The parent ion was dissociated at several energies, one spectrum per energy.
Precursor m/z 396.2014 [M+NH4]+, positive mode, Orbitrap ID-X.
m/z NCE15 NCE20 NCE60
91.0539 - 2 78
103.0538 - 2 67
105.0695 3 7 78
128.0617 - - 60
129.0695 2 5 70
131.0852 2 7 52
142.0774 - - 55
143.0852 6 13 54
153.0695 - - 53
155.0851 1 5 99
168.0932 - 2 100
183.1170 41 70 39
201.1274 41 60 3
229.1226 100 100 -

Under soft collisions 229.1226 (C15H17O2+) leads; under hard collisions 168.0932 (C13H12+) leads.
1. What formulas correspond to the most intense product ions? 229.1226 C15H17O2+; 201.1274 C14H17O+; 183.1170 C14H15+; 168.0932 C13H12+; 155.0851 C12H11+
2. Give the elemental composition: C20H26O7
3. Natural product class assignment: Terpenoids / Sesquiterpenoids
4. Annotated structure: C=C(C(=O)OC1CC(C)=CCCC(CO)=CC2OC(=O)C(=C)C21)C(O)CO
5. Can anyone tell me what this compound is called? cnicin
6. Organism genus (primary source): Centaurea
